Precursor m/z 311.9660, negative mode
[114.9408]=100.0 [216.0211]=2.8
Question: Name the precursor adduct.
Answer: [M-H]-
Question: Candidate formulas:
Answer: C13H9Cl2NO2S (+0.5 ppm), C8H6ClF2N3O4S (-0.9 ppm), C10H5FN3O4PS (+3.3 ppm), C8H4Cl2F3N5O (-3.9 ppm), C14HClF5N (+4.8 ppm); 31 CHNOPSFCl formulas within 5 ppm
Question: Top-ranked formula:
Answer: C13H9Cl2NO2S
Question: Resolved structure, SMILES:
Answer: CC(=O)c1ccc(NC(=O)c2cc(Cl)sc2Cl)cc1
Question: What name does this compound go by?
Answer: N-(4-acetylphenyl)-2,5-dichlorothiophene-3-carboxamide
Question: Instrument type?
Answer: Orbitrap ID-X
Question: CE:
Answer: 60% (normalized)
